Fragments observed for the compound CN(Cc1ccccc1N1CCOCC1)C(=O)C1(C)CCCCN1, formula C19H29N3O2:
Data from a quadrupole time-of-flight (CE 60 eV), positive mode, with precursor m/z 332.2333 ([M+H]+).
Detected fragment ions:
98.0974 100 C6H12N+
118.0659 22 C8H8N+
146.0973 15 C10H12N+
148.1129 14 C10H14N+
176.1079 14 C11H14NO+
91.0553 9 C7H7+
120.0815 9 C8H10N+
131.0734 8 C9H9N+
CCS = 176.7
